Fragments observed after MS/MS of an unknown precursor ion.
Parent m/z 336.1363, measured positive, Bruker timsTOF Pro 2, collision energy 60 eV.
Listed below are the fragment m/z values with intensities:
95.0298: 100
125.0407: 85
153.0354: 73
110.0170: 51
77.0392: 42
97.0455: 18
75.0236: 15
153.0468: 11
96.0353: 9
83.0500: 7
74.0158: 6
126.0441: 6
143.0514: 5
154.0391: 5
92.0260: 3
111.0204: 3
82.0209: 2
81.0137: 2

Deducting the [M+H]+ adduct from the precursor gives 336.1363 - 1.0073 = 335.1290 Da.
Of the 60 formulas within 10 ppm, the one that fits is C16H18FN3O4 (+2.7 ppm, RDBE 9).
Fragment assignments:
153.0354 C8H6FO2+, loss of C8H13N3O2
125.0407 C7H6FO+, loss of C9H13N3O3
97.0455 C6H6F+, loss of C10H13N3O4
95.0298 C6H4F+, loss of C10H15N3O4
83.0500 C5H7O+, loss of C11H12FN3O3
On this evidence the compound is 4-fluoro-3-methoxy-N-{[(2S,3S)-2-(3-methyl-1,2,4-oxadiazol-5-yl)oxolan-3-yl]methyl}benzamide (C16H18FN3O4), SMILES COc1cc(C(=O)NCC2CCOC2c2nc(C)no2)ccc1F.
Stereo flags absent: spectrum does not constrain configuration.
